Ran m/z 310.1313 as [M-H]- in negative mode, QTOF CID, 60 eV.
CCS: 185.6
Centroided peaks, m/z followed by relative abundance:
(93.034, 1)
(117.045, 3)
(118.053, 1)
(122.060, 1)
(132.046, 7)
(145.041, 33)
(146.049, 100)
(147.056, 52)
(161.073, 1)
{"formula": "C16H17N5O2", "smiles": "Cc1ccc2oc(N3CCN(C(=O)c4cn[nH]c4)CC3)nc2c1", "name": "5-methyl-2-[4-(1H-pyrazole-4-carbonyl)piperazin-1-yl]-1,3-benzoxazole"}
